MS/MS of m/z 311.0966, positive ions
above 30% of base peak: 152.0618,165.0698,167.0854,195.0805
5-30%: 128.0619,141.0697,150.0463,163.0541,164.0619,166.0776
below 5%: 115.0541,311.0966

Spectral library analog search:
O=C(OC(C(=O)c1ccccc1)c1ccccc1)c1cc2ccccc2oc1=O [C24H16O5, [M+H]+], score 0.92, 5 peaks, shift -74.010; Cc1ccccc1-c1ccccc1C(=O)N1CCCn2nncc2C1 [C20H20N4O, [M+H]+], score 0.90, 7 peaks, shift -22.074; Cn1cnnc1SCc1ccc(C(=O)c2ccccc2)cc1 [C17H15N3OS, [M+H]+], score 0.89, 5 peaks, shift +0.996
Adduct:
[M+H]+
What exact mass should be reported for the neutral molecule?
310.0888
Which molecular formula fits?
C16H14N4OS
Neutral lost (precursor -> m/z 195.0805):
C2H4N4S
What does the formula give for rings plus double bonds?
12
Identify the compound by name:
2-(1-methyltetrazol-5-yl)sulfanyl-1,2-diphenylethanone
Please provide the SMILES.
Cn1nnnc1SC(C(=O)c1ccccc1)c1ccccc1
Instrument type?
Orbitrap ID-X, MSn scans merged into one pseudo-MS2
CE:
NCE 15/20/40/60 merged
